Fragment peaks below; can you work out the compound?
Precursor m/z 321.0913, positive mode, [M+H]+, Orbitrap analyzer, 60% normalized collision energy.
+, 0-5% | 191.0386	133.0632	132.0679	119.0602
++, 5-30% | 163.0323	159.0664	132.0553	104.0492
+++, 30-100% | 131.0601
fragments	163.0323 C8H7N2S+; 159.0664 C8H7N4+; 131.0601 C8H7N2+
formula	C16H12N6S
rdbe	14
smiles	c1ccc2[nH]c(CSc3n[nH]c4nc5ccccc5n34)nc2c1
name	3-[(1H-benzimidazol-2-ylmethyl)sulfanyl]-9H-[1,2,4]triazolo[4,3-a]benzimidazole
